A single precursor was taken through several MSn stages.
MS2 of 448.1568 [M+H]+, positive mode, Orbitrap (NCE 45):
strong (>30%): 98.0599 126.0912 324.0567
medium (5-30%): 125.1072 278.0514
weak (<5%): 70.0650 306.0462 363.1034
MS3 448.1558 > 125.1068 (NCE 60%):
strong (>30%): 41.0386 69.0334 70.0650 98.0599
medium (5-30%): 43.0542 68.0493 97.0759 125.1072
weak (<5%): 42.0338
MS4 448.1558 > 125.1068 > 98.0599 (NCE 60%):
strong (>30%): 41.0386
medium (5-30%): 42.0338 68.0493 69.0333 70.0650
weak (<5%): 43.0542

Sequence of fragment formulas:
C21H27ClN5O2S+ -(C14H14ClN3O2S)-> C7H13N2+
Give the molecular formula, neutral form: C21H26ClN5O2S. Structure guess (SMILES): O=C(NCCCN1CCCC1=O)c1csc(N2CCN(c3ccc(Cl)cc3)CC2)n1. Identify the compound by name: 2-[4-(4-chlorophenyl)piperazin-1-yl]-N-[3-(2-oxopyrrolidin-1-yl)propyl]-1,3-thiazole-4-carboxamide.
